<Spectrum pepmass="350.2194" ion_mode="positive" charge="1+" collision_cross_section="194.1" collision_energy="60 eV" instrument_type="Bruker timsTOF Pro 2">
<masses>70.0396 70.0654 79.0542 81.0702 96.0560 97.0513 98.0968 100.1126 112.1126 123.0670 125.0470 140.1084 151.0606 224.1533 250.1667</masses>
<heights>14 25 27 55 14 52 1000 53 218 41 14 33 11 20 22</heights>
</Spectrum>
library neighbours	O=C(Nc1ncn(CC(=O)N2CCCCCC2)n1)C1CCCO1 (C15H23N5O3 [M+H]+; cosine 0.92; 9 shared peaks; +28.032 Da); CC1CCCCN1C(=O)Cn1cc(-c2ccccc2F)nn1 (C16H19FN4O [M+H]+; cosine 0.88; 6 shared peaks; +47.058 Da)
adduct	[M+H]+
neutral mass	349.2114
candidate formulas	C17H27N5O3 (+2.1 ppm), C17H27F4N3 (-5.7 ppm), C17H30ClF2N3 (+7.1 ppm), C14H31N5O3S (-7.6 ppm), C17H32FNO3S (+9.8 ppm); 19 CHNOPSFCl formulas within 10 ppm
formula	C17H27N5O3
fragments	112.1126 C7H14N+, 98.0968 C6H12N+, 81.0702 C6H9+
smiles	CC(OCC1CC1)C(=O)Nc1ncn(CC(=O)N2CCCCCC2)n1
